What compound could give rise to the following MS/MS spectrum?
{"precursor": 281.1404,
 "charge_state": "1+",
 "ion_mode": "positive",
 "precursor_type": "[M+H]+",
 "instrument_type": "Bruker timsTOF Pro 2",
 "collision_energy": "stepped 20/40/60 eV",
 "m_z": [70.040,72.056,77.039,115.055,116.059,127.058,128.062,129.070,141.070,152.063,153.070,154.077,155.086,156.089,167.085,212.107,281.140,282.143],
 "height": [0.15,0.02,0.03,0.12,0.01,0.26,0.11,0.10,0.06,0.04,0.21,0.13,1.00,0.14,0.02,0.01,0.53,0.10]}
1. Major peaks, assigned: 155.086 C12H11+; 154.077 C12H10+; 153.070 C12H9+; 152.063 C12H8+; 141.070 C11H9+; 129.070 C10H9+; 77.039 C6H5+; 70.040 C2H4N3+
2. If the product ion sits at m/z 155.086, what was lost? C4H6N4O
3. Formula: C16H16N4O
4. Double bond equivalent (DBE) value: 11
5. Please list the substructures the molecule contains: amide, benzene ring
6. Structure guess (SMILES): CC(NC(=O)Cn1cncn1)c1ccc2ccccc2c1
